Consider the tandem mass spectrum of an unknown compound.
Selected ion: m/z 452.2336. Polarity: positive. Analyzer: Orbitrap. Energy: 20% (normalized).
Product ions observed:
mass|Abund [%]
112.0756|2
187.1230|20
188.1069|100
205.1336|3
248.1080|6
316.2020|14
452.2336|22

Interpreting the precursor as [M+H]+ gives M = 452.2336 - 1.0073, i.e. 451.2263 Da.
Mass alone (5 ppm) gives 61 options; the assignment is C26H30FN3O3, error -1.8 ppm, RDBE 13.
Product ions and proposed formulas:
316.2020 C18H26N3O2+, loss of C8H5FO
248.1080 C14H15FNO2+, loss of C12H16N2O
205.1336 C12H17N2O+, loss of C14H14FNO2
188.1069 C12H14NO+, loss of C14H17FN2O2
187.1230 C12H15N2+, loss of C14H16FNO3
These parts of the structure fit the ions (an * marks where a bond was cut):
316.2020 *N1CCCC(C(=O)NC(CN2CCCC2=O)c2ccccc2)C1
248.1080 *C(=O)C1CCCN(C(=O)Cc2ccc(F)cc2)C1
205.1336 *NC(CN1CCCC1=O)c1ccccc1
188.1069 *C(CN1CCCC1=O)c1ccccc1
The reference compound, O=C(NC(CN1CCCC1=O)c1ccccc1)C1CCCN(C(=O)Cc2ccc(F)cc2)C1, has the formula C26H30FN3O3.
